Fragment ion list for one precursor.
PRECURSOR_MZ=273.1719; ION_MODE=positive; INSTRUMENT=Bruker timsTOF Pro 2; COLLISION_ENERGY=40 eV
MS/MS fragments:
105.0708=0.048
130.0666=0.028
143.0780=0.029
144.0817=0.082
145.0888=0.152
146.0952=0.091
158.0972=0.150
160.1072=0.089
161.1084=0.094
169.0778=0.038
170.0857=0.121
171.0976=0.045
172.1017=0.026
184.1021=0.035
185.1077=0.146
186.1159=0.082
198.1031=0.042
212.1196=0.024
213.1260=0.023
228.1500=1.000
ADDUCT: [M+H]+
FORMULA: C15H20N4O
SMILES: Cc1cc(C)cc(-n2nc(NC(C)C(N)=O)cc2C)c1
